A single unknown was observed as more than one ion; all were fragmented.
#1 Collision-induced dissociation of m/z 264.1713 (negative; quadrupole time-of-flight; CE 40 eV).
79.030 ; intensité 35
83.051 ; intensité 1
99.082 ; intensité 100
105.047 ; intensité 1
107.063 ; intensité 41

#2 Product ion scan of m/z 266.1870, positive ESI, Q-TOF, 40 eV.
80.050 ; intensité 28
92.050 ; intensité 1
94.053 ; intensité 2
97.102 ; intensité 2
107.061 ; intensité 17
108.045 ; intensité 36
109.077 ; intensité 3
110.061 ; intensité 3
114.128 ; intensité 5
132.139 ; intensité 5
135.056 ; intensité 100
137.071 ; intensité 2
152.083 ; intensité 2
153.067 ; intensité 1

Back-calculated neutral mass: 265.1786 from 264.1713 as [M-H]-; 265.1797 from 266.1870 as [M+H]+.
Formula	C14H23N3O2
Fragments	from the [M+H]+ precursor, 135.056 C7H7N2O+; 132.139 C7H18NO+; 108.045 C6H6NO+; 107.061 C6H7N2+; 80.050 C5H6N+
Smiles	CCc1ncncc1C(=O)NCC(CC)(CC)CO
